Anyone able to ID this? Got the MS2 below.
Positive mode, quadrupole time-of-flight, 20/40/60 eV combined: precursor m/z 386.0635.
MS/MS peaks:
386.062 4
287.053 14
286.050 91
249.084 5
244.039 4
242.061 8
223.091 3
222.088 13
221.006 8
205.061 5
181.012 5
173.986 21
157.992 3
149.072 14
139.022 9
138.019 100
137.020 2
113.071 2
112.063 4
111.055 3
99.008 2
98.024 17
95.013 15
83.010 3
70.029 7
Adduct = [M+H]+
Neutral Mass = 385.0555
Fragments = 286.050 C10H12N3O5S+; 244.039 C8H10N3O4S+; 112.063 C5H8N2O+; 111.055 C5H7N2O+; 98.024 C4H4NO2+; 95.013 C5H3O2+; 83.010 C2H2F3+; 70.029 C3H4NO+
Formula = C12H14F3N3O6S
Name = 2,2,2-trifluoroethyl 4-[(5-carbamoylfuran-2-yl)sulfonyl]piperazine-1-carboxylate
Smiles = NC(=O)c1ccc(S(=O)(=O)N2CCN(C(=O)OCC(F)(F)F)CC2)o1
